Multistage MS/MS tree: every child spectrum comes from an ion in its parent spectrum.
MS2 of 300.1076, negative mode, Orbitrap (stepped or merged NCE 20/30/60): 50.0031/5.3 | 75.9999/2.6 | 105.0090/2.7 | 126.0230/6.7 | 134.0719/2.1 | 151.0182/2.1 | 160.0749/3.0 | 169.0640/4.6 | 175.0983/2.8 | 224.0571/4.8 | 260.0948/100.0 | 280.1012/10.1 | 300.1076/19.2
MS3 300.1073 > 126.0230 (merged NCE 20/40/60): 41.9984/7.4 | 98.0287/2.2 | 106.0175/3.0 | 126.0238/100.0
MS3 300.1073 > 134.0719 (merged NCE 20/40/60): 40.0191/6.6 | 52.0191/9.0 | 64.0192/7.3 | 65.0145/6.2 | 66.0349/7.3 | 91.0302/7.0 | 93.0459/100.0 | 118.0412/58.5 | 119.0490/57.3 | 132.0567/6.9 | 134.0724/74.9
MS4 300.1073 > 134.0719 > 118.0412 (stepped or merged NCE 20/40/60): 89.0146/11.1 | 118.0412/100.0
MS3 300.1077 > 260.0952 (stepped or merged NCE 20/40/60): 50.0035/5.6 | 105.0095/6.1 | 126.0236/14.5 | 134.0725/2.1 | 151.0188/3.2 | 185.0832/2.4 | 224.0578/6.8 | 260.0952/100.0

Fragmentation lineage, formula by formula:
C12H13F3N5O- -(F2H2)-> C12H11FN5O-
adduct: [M-H]-
formula: C12H14F3N5O
smiles: n1c(C)c(-c2cc(C(=O)NCC(F)(F)F)[nH]n2)c(C)n1C
